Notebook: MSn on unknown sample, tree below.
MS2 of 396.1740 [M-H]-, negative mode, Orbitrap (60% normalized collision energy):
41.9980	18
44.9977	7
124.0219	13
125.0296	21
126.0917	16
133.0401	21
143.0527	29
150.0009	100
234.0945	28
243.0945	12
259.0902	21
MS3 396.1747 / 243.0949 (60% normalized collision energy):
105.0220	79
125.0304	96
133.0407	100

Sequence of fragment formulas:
C22H26N3O2S-, minus C8H11NO2 gives C14H15N2S-
Formula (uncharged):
C22H27N3O2S
SMILES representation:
NC(=O)c1c(NC(=O)C2CCCCC2)sc2c1CCN(Cc1ccccc1)C2
